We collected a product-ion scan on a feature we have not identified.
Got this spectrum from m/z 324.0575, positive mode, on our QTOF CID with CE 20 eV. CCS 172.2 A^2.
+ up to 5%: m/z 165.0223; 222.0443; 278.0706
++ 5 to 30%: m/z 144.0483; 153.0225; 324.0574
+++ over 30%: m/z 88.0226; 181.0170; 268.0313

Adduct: [M+H]+
Neutral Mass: 323.0495
Precursor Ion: C14H15ClN3O2S+
Fragments: 268.0313 C11H11ClN3OS+, 181.0170 C8H6ClN2O+, 153.0225 C7H6ClN2+, 144.0483 C6H10NOS+, 88.0226 C3H6NS+
Formula: C14H14ClN3O2S
Rdbe: 9
Smiles: CCC(=O)N1CSCC1c1nc(-c2cccc(Cl)c2)no1
